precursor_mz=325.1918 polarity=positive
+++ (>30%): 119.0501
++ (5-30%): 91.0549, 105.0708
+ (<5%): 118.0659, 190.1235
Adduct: [M+H]+
Candidate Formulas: C15H27F3N2S (-0.6 ppm), C20H24N2O2 (+2.3 ppm), C10H22F2N8O2 (+3.5 ppm), C13H21FN8O (+7.1 ppm), C17H25F5 (-9.6 ppm); 27 CHNOPSFCl formulas within 10 ppm
Formula: C20H24N2O2
Diagnostic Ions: 91.0549 = benzyl/tropylium
Smiles: c1ccc(CN2CCC(O)C2)c(CNC(=O)c2ccccc2C)c1
Name: N-({2-[(3-hydroxypyrrolidin-1-yl)methyl]phenyl}methyl)-2-methylbenzamide
Instrument: Bruker timsTOF Pro 2
Collision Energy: 40 eV
Ccs: 178.1
